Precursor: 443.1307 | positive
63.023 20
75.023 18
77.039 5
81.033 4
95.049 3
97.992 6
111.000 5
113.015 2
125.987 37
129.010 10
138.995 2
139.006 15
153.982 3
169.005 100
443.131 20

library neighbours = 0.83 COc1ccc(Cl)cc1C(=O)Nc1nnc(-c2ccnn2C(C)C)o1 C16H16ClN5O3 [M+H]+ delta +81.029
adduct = [M+H]+
formula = C22H23ClN4O2S
smiles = COc1cc(Cl)ccc1C(=O)N1CCN(c2ccc(-c3nc(C)c(C)s3)cn2)CC1
instrument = Orbitrap ID-X, MSn scans merged into one pseudo-MS2
collision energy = merged NCE 20/30/40/60
